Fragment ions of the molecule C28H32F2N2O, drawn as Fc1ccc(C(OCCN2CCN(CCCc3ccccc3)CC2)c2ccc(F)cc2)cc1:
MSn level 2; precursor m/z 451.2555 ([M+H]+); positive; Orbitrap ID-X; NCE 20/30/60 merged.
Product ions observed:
183.0608 | 34 <C13H8F+>; 201.0515 | 7 <C13H7F2+>; 203.0669 | 100 <C13H9F2+>; 247.1810 | 3 <C15H23N2O+>
